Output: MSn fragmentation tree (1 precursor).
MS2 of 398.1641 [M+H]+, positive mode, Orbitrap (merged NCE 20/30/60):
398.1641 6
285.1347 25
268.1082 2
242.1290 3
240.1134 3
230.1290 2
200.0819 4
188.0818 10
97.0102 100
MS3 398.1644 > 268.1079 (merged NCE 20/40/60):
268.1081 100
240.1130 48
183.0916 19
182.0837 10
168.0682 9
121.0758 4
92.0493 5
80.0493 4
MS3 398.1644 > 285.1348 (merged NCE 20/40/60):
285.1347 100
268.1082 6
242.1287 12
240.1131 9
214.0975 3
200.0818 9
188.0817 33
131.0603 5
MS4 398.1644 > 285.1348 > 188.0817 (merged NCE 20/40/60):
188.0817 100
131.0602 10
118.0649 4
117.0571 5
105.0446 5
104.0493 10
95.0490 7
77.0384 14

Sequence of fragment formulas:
C20H24N5O2S+ -(C5H10N2S)-> C15H14N3O2+
C20H24N5O2S+ -(C5H7NS)-> C15H17N4O2+ -(C5H7NO)-> C10H10N3O+
Formula: C20H23N5O2S
Smiles: n1(C)nc(C2CCCN(C(=O)NCc3cccs3)C2)n(-c2ccccc2)c1=O
